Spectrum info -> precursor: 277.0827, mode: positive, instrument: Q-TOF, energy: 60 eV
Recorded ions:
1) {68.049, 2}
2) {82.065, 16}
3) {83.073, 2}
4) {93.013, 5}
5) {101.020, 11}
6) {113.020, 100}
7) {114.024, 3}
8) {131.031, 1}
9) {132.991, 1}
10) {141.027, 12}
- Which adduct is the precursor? [M+H]+
- Peak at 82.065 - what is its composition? C5H8N+
- What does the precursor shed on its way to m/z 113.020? C5H12N2O2S
- Give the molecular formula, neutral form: C11H14F2N2O2S
- Identify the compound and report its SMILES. NCC1CCN(S(=O)(=O)c2cc(F)ccc2F)C1
